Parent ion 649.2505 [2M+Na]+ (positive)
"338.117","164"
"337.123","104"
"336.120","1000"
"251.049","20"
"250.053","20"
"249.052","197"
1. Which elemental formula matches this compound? C13H20ClN5O2
2. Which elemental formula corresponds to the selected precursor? C26H40Cl2N10NaO4+
3. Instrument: Bruker timsTOF Pro 2
4. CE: 60 eV
5. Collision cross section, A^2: 241.8
